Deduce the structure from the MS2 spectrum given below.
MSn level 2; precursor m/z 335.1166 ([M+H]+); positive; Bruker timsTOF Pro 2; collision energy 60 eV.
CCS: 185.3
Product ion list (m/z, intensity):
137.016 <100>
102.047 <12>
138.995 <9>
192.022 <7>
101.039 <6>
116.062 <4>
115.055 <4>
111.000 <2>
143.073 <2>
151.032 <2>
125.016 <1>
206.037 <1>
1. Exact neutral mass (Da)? 334.1084
2. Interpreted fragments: 192.022 C10H7ClNO+
3. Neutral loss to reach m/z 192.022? C7H13NO2
4. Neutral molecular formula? C17H19ClN2O3
5. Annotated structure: CCC1(O)CN(C(=O)CCc2ncc(-c3ccc(Cl)cc3)o2)C1
6. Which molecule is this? 3-[5-(4-chlorophenyl)-1,3-oxazol-2-yl]-1-(3-ethyl-3-hydroxyazetidin-1-yl)propan-1-one
